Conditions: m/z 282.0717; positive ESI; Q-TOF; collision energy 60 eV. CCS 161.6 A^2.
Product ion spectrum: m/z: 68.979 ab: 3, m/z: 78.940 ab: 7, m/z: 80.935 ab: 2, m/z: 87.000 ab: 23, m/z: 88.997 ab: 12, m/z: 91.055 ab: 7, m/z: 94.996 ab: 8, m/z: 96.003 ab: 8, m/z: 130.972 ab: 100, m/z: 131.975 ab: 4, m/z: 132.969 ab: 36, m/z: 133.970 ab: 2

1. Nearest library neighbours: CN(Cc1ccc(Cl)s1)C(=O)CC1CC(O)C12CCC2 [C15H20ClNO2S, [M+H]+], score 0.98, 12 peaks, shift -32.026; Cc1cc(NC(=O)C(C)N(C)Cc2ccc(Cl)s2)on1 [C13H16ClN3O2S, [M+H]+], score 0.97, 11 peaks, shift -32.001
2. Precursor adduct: [M+H-NH3]+
3. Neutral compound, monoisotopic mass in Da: 298.0907
4. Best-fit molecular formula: C14H19ClN2OS
5. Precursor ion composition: C14H17ClNOS+
6. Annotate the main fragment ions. 130.972 C5H4ClS+, 96.003 C5H4S+, 94.996 C5H3S+
7. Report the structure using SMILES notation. C=CCN(Cc1ccc(Cl)s1)C(=O)CC1(N)CCC1
8. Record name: 2-(1-aminocyclobutyl)-N-[(5-chlorothiophen-2-yl)methyl]-N-(prop-2-en-1-yl)acetamide
